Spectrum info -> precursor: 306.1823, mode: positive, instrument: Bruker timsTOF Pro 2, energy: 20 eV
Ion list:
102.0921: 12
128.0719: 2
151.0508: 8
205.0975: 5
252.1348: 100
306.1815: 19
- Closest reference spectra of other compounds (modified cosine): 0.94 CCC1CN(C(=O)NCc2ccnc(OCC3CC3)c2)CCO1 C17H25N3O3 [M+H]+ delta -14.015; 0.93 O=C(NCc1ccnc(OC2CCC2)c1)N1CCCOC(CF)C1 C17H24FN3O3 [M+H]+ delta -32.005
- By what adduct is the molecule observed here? [M+H]+
- Suggest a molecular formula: C16H23N3O3
- Which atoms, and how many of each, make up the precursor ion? C16H24N3O3+
- Suggested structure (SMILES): CC1CN(C(=O)NCc2ccnc(OCC3CC3)c2)CCO1
- Any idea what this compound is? N-{[2-(cyclopropylmethoxy)pyridin-4-yl]methyl}-2-methylmorpholine-4-carboxamide
